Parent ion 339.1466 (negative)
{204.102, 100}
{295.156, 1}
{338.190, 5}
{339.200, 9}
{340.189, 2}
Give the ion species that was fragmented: [M-H]-
Formula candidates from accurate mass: C18H20N4O3 (+1.0 ppm), C12H26Cl2N6O (-1.9 ppm), C12H22F2N4O5 (-5.7 ppm); 51 CHNOPSFCl formulas within 10 ppm
Molecular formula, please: C18H20N4O3
Ion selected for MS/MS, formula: C18H19N4O3-
Assigned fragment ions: 204.102 C12H14NO2-
Assigned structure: Cc1nnccc1NC(=O)N1CCC(c2ccccc2C(=O)O)CC1
Instrument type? Bruker timsTOF Pro 2
Which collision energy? 20 eV
CCS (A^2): 204.8
